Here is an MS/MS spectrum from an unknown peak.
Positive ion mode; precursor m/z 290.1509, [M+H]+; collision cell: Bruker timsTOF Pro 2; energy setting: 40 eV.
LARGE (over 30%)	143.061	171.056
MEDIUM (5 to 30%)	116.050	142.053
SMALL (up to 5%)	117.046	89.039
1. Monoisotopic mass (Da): 289.1426
2. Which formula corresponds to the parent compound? C15H19N3O3
3. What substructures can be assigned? amide, alcohol, methoxy, benzene ring, pyrazole
4. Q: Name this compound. N-(2-hydroxy-3-methoxypropyl)-N-methyl-3-(1H-pyrazol-1-yl)benzamide
5. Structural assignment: COCC(O)CN(C)C(=O)c1cccc(-n2cccn2)c1
